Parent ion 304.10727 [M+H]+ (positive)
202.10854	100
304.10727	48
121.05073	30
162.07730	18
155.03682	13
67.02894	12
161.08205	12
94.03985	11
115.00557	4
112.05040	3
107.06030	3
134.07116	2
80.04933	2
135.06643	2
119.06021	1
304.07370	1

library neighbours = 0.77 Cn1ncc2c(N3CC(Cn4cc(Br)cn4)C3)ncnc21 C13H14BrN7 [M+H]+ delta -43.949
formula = C13H14ClN7
precursor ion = C13H15ClN7+
groups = pyrazole, aryl chloride
smiles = c1(N2CC(Cn3cc(Cl)cn3)C2)nccn2c(C)nnc12
instrument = Orbitrap ID-X, MSn scans merged into one pseudo-MS2
collision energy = stepped or merged NCE 20/40/45/60
